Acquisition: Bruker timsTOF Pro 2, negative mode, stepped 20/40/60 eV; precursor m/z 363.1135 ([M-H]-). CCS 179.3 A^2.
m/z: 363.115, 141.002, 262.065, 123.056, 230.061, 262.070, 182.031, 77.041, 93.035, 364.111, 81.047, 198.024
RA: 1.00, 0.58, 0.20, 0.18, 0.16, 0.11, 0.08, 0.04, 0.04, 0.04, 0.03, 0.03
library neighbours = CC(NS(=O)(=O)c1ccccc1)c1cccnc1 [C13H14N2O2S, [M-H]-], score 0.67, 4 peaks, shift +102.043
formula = C16H20N4O4S
groups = amide; sulfonamide; benzene ring; morpholine; pyrazole
smiles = N(C)C(=O)c1ccc(S(=O)(=O)N2CCOC(c3cnn(C)c3)C2)cc1
